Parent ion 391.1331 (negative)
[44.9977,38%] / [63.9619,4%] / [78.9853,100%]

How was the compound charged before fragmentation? [M+HCOO]-
Formulas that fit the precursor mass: C18H22N2O3S (-0.6 ppm), C19H15FN6 (+1.9 ppm), C11H28ClN4O2PS (-2.9 ppm), C19H23O4P (+4.3 ppm); 39 CHNOPSFCl formulas within 5 ppm
MolecularFormula: C18H22N2O3S
Compound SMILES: Cc1ccc(CNC(=O)CN(Cc2ccccc2)S(C)(=O)=O)cc1
MS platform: Orbitrap ID-X
Energy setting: 20% (normalized)
